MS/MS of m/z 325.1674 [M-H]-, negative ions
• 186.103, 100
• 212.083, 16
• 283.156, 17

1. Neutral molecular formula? C18H22N4O2
2. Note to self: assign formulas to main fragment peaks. 283.156 C16H19N4O-, 212.083 C12H10N3O-, 186.103 C11H12N3-
3. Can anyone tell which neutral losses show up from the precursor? C2H2O (ketene) to 283.156
4. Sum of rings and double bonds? 10
5. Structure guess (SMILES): c1c(C)cc(C)cc1-c1cc(NC(=O)C2CCN(C(C)=O)C2)[nH]n1
6. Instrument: Bruker timsTOF Pro 2
7. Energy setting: 40 eV
8. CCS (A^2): 203.2
